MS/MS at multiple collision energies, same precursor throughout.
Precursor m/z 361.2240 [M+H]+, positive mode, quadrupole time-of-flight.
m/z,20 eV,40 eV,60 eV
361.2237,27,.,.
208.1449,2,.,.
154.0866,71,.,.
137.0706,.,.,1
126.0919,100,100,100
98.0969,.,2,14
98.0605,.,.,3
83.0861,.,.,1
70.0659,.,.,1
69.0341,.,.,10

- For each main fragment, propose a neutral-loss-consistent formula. 154.0866 C8H12NO2+, 126.0919 C7H12NO+, 98.0969 C6H12N+, 69.0341 C4H5O+
- Candidate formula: C19H28N4O3
- What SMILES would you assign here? CCOc1cccc(N2CCN(C(=O)C(CC)N3CCCC3=O)CC2)n1
